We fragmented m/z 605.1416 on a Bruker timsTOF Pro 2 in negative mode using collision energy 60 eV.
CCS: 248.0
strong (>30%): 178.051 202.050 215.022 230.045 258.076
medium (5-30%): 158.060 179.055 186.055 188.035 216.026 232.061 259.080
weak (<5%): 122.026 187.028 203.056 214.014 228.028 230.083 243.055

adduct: [2M-H]-
neutral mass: 303.0743
formula: C15H13NO6
smiles: o1c(CNC(=O)c2ccc3c(c2)OCCO3)ccc1C(=O)O
